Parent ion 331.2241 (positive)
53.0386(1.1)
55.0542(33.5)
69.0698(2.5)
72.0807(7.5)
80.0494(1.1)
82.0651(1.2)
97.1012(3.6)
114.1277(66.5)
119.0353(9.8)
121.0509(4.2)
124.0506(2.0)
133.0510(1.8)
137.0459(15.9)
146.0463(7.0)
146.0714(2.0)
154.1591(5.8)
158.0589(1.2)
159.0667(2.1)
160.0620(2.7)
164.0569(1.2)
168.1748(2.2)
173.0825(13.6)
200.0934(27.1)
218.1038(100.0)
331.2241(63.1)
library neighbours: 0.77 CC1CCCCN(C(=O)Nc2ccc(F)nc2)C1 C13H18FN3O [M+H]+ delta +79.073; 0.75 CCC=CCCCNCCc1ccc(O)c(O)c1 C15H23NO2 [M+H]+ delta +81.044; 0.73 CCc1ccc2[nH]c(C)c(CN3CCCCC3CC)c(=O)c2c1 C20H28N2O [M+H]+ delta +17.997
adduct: [M+H]+
formula: C17H26N6O
fragments: 218.1038 C10H12N5O+, 200.0934 C10H10N5+, 119.0353 C5H3N4+, 114.1277 C7H16N+, 55.0542 C4H7+
smiles: CC1CC(C)CN(C(C)(C)CNC(=O)c2ncnc3nc[nH]c23)C1
instrument: Orbitrap ID-X
collision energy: NCE 20/30/60 merged
